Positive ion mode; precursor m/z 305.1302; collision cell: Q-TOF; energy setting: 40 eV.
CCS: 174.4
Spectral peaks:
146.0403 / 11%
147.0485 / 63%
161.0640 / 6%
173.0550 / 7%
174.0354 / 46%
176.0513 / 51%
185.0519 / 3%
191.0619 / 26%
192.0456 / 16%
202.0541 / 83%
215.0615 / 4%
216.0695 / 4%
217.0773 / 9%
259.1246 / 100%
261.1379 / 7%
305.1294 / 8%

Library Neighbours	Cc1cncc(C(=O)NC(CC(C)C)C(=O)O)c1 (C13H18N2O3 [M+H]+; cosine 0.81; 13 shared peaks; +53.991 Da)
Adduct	[M+H]+
Candidate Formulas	C9H17FN8OS (-0.3 ppm), C7H19F2N6O3P (+1.6 ppm), C16H17FN2O3 (+2.0 ppm), C11H23F3N2S2 (-8.4 ppm), C9H22F2N4OS2 (+8.6 ppm); 44 CHNOPSFCl formulas within 10 ppm
Formula	C16H17FN2O3
Neutral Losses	CH2O2 (formic acid (or H2O + CO)) to 259.1246
Groups	carboxylic acid; amide; benzene ring; pyridine; aryl fluoride
Smiles	CC(C)CC(NC(=O)c1ccc(F)c2ccncc12)C(=O)O
